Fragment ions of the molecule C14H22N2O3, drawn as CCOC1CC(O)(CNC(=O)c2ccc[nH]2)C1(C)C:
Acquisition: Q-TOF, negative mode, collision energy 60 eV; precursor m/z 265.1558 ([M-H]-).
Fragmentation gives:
Ion m/z	66.0334	70.0407	91.0300	94.0283	105.0453	121.0396	121.0546	131.0623	170.0474	173.0753	185.0726	187.0849
Intensity	13	8	100	15	17	16	3	9	3	14	4	3
ann	C4H4N-	C4H6O-	C5H3N2-	C5H4NO-	C6H5N2-	C6H5N2O-	C7H7NO-	C8H7N2-	C10H6N2O-	-	C11H9N2O-	-
